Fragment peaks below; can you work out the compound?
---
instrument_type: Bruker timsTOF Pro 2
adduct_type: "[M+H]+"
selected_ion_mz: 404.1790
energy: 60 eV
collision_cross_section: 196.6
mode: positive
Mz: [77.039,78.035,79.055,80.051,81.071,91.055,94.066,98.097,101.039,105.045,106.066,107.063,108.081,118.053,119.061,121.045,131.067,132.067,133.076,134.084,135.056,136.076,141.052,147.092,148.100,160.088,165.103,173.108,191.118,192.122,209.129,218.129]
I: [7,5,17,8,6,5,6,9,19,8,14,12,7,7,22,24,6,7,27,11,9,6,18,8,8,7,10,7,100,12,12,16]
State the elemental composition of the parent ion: C21H24F2N3O3+
Major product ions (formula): 218.129 C12H16N3O+; 191.118 C11H15N2O+; 147.092 C9H11N2+; 141.052 C8H7F2+; 134.084 C8H10N2+; 133.076 C8H9N2+; 119.061 C7H7N2+; 98.097 C6H12N+
Formula: C21H23F2N3O3
Total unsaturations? 11
Q: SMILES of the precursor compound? CC1CN(c2ccnc(C(=O)NC3COc4c(F)cc(F)cc4C3)c2)CC(C)O1
